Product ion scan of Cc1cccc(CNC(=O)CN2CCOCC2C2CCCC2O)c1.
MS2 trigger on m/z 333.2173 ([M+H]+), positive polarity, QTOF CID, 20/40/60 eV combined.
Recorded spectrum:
[333.218, 100]
[315.208, 20]
[247.145, 45]
[205.134, 8]
[184.134, 15]
[166.123, 17]
[105.071, 50]
[100.076, 59]
[98.061, 50]
[77.040, 5]
CCS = 184.9
